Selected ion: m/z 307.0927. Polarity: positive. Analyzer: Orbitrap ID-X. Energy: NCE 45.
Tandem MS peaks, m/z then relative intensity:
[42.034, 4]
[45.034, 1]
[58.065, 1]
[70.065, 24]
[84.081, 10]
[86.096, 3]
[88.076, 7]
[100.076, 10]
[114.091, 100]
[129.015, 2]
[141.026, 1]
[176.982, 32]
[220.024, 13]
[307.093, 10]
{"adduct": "[M+H]+", "formula": "C12H16F2N2O3S", "smiles": "O=S(=O)(NCCN1CCOCC1)c1c(F)cccc1F"}
